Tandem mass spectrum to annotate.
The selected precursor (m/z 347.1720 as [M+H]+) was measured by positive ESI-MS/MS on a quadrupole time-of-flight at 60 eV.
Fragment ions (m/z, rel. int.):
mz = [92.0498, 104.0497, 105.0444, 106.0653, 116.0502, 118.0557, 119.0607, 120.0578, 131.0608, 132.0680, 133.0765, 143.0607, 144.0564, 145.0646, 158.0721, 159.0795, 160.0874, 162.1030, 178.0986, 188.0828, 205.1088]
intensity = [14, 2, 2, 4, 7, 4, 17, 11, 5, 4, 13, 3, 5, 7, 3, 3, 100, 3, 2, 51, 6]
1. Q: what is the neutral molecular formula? C17H22N4O4
2. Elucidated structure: n1(C)nc(C)c2cc(C(=O)NC3(CC(=O)O)CCOCC3)c(C)nc21
